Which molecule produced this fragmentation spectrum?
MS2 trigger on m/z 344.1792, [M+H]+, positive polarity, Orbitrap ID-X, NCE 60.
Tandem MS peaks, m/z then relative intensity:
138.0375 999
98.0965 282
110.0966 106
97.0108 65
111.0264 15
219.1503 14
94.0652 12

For [M+H]+ the neutral molecule weighs 344.1792 - 1.0073 = 343.1719.
Formula: C19H25N3OS, +0.3 ppm, RDBE 9 (one of 22 candidates at 5 ppm).
Breaking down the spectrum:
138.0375 C7H8NS+, loss of C12H18N2O
110.0966 C7H12N+, loss of C12H14N2OS
98.0965 C6H12N+, loss of C13H14N2OS
Match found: C19H25N3OS / Cc1cccnc1OCC1CCN(Cc2nc3c(s2)CCC3)CC1
